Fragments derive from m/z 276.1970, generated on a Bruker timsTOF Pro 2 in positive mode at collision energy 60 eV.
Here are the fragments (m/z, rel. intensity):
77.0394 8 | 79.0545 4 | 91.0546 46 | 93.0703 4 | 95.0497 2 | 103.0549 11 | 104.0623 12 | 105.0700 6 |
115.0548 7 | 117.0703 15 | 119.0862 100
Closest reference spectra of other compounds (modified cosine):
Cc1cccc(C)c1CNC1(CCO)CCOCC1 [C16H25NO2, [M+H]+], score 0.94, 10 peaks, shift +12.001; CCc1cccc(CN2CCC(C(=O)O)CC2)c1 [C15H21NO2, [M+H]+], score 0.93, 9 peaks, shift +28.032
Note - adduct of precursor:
[M+H]+
Best-fit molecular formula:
C17H25NO2
Are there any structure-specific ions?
91.0546 = benzyl/tropylium; 77.0394 = phenyl
In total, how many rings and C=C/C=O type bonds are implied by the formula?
6
Output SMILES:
c1c(C)cc(CC(C)NC(=O)C2(O)CCCC2)cc1C
